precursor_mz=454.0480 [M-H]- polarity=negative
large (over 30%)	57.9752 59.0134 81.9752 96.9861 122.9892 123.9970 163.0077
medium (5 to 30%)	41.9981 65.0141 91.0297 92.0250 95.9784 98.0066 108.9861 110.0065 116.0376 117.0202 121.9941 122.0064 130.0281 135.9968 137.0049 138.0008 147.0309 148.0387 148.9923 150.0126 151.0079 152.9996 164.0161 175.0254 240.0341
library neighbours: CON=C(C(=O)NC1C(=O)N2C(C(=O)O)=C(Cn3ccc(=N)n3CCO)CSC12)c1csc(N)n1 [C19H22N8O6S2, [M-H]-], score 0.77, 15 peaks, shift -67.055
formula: C16H17N5O7S2
precursor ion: C16H16N5O7S2-
fragments: 123.9970 C4H2N3S-, 96.9861 C3HN2S-, 81.9752 C3NS-, 59.0134 C2H3O2-, 57.9752 CNS-
diagnostic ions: 59.0134 = acetate or sugar cross-ring ion, 41.9981 = cyanate
class: Lactams / Beta lactams
np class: Amino acids and Peptides; β-lactams
groups: carboxylic acid, ester, amide, lactam, thioether, thiazole
name: cefotaxime
smiles: CON=C(C(=O)NC1C(=O)N2C(C(=O)O)=C(COC(C)=O)CSC12)c1csc(N)n1
reported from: Melodinus khasianus, Melodinus cochinchinensis
instrument: Orbitrap ID-X
collision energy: NCE 60
